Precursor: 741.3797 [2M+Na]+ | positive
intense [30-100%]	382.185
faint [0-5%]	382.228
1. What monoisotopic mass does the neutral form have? 359.1957
2. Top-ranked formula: C18H25N5O3
3. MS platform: Bruker timsTOF Pro 2
4. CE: 40 eV
5. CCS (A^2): 274.5
